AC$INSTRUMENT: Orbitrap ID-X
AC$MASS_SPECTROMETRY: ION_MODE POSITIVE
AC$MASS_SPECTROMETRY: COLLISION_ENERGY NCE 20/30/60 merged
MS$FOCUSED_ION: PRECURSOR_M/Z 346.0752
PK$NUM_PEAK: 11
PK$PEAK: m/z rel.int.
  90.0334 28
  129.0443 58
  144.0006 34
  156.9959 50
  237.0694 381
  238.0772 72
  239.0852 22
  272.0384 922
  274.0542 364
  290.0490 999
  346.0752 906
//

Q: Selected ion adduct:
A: [M+H]+
Q: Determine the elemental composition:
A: C17H13ClFN3O2
Q: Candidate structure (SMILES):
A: CCOC(=O)c1nc(Nc2ccc(F)c(Cl)c2)c2ccccc2n1
Q: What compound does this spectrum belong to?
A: ethyl 4-[(3-chloro-4-fluorophenyl)amino]quinazoline-2-carboxylate
